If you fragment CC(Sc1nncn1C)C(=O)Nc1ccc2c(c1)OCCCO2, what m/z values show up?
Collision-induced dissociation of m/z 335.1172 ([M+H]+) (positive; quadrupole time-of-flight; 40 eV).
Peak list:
INTENSE [above 30% of base peak]:
106.066 [C7H8N+],134.060 [C8H8NO+],142.044 [C5H8N3S+],162.055 [C9H8NO2+],170.039 [C6H8N3OS+],192.102 [C11H14NO2+]
MODERATE [5-30%]:
91.055 [C7H7+],109.047,116.028 [C3H6N3S+],122.060 [C7H8NO+],150.055 [C8H8NO2+],151.063,165.078,175.076 [C11H11O2+],176.072,220.098 [C12H14NO3+]
CCS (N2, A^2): 183.2
